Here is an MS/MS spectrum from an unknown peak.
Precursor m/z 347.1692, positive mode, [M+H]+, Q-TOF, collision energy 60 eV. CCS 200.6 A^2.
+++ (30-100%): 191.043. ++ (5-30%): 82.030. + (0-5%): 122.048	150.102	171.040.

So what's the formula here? C15H21F3N4O2. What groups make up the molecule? amide, tertiary amine, piperidine, morpholine, pyrazole, trifluoromethyl. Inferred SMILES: N1(C)CCC2OCCN(C(=O)c3cn(CC(F)(F)F)nc3C)C2C1.
